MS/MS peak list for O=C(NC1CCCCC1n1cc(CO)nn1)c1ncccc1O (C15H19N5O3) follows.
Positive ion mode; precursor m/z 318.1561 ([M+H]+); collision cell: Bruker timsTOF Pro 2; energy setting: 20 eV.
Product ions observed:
<mz>81.0701 98.0966 117.0699 122.0239 134.0967 139.0506 151.1236 152.1071 169.1335 219.1134 244.1449 262.1563 272.1402 290.1510 318.1563</mz>
<relInt>11 100 14 11 40 24 37 6 8 69 12 10 31 6 30</relInt>
<ann>"C6H9+" "C6H12N+" "" "C6H4NO2+" "" "C6H7N2O2+" "C9H15N2+" "" "" "C12H15N2O2+" "" "" "" "" "C15H20N5O3+"</ann>
Collision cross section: 172.4
